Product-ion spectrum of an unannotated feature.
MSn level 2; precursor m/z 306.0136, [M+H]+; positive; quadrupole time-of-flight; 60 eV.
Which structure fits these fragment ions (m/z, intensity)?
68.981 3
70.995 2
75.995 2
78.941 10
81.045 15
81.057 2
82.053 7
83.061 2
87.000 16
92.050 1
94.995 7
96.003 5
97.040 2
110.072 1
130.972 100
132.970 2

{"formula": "C10H12ClN3O2S2", "groups": "sulfonamide; thiophene; pyrazole; aryl chloride", "name": "N-[(5-chlorothiophen-2-yl)methyl]-N,1-dimethyl-1H-pyrazole-5-sulfonamide", "smiles": "CN(Cc1ccc(Cl)s1)S(=O)(=O)c1ccnn1C"}
